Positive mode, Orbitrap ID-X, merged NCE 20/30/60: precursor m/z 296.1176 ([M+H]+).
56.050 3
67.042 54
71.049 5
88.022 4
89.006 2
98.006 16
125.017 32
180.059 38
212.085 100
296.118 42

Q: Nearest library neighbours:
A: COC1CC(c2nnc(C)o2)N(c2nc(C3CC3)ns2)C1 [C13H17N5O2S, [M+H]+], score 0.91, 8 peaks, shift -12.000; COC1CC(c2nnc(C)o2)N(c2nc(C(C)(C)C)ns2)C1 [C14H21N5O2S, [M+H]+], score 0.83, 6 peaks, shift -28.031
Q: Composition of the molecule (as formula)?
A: C12H17N5O2S
Q: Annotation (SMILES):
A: CCc1nsc(N2CC(OC)CC2c2nnc(C)o2)n1
Q: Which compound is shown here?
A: 2-[(2R,4S)-1-(3-ethyl-1,2,4-thiadiazol-5-yl)-4-methoxypyrrolidin-2-yl]-5-methyl-1,3,4-oxadiazole
